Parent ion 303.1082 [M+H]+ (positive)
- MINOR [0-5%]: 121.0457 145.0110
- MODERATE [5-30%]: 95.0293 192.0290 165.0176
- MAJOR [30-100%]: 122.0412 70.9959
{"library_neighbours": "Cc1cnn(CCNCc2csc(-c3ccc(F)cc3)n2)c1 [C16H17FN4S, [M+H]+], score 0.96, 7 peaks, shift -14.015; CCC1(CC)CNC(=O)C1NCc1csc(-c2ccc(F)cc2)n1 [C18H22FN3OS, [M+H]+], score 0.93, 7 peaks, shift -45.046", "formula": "C15H15FN4S", "precursor_ion": "C15H16FN4S+", "fragments": "192.0290 C10H7FNS+, 95.0293 C6H4F+", "rdbe": "10", "groups": "secondary amine, benzene ring, pyrazole, thiazole, aryl fluoride", "smiles": "Fc1ccc(-c2nc(CNCCn3cccn3)cs2)cc1", "instrument": "Bruker timsTOF Pro 2", "collision_energy": "60 eV", "ccs": "171.0"}
